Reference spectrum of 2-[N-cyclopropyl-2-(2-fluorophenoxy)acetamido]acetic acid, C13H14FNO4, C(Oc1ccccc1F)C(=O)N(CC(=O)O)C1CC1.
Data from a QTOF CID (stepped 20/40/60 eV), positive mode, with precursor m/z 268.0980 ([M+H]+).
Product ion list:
big peaks (>30%)	77.039 95.029 97.045 125.040 128.071
mid-size peaks (5-30%)	70.065 74.015 75.023 100.076 116.071 194.098 222.093 240.104
small peaks (<5%)	92.026 153.070 268.100
